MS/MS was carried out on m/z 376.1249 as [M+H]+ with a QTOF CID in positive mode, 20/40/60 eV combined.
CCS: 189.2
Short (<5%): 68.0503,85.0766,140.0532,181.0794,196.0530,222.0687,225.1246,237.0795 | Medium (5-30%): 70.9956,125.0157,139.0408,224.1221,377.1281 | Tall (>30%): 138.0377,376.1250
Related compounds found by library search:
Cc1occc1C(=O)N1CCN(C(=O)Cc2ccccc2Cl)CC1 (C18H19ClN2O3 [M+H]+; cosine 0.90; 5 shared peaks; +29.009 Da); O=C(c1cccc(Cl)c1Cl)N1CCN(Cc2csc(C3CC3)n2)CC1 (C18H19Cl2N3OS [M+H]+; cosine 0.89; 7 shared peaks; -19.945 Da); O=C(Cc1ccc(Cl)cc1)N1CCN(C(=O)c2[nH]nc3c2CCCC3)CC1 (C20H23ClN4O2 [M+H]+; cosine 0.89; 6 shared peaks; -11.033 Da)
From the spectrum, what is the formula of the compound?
C19H22ClN3OS
Which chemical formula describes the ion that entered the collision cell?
C19H23ClN3OS+
Give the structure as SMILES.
C1CN(Cc2csc(C3CC3)n2)CCN1C(=O)Cc1ccccc1Cl
